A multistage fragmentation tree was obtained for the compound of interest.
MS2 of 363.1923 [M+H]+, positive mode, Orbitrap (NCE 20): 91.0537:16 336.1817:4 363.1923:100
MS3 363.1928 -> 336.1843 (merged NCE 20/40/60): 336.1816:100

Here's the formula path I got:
C20H23N6O+ -(CHN)-> C19H22N5O+
{"formula": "C20H22N6O", "smiles": "O=C1CC(CNc2ncnc3c2ncn3C2CC2)CN1Cc1ccccc1", "name": "1-benzyl-4-{[(9-cyclopropyl-9H-purin-6-yl)amino]methyl}pyrrolidin-2-one"}
